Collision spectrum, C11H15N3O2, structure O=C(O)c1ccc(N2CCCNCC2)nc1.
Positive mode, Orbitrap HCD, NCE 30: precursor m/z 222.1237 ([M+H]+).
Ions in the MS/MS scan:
(58.065 45) / (84.081 3) / (151.050 28) / (165.066 35) / (179.082 100) / (222.124 9)
